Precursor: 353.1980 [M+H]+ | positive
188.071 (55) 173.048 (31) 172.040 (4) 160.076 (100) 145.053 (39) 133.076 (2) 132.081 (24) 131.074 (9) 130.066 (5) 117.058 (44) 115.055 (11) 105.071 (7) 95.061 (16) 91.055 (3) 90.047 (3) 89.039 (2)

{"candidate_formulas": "C14H30Cl2N6 (-0.5 ppm), C20H24N4O2 (+2.3 ppm), C13H21FN10O (+6.6 ppm); 40 CHNOPSFCl formulas within 10 ppm", "formula": "C20H24N4O2", "fragments": "188.071 C11H10NO2+, 160.076 C10H10NO+, 117.058 C8H7N+", "smiles": "Cn1cc(CC2CCN(C(=O)c3ccc4c(c3)C(C)(C)C(=O)N4)C2)cn1", "instrument": "Bruker timsTOF Pro 2", "collision_energy": "60 eV", "ccs": "186.9"}
